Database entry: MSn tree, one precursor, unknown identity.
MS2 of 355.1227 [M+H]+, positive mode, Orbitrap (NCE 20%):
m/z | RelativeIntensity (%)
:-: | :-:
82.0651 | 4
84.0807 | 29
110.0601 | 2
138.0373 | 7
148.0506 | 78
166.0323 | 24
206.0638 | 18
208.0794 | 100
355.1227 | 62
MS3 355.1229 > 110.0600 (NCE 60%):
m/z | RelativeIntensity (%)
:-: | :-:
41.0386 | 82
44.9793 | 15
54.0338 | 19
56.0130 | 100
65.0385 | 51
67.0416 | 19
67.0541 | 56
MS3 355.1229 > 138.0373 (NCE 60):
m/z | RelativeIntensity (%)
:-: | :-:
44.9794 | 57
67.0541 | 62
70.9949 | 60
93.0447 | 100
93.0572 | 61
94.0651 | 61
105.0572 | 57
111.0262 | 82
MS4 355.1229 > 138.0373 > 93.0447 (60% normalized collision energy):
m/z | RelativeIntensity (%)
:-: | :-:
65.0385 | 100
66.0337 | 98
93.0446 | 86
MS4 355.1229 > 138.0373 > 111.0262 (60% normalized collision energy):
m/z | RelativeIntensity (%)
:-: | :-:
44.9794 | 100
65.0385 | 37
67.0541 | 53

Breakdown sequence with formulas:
C18H19N4O2S+ -(C12H11N3OS)-> C6H8NO+
C18H19N4O2S+ -(C11H11N3O2)-> C7H8NS+ -(CHN)-> C6H7S+
Candidate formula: C18H18N4O2S
Predicted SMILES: O=C(Cc1cccs1)N1CCC(n2cnc3ncccc3c2=O)CC1
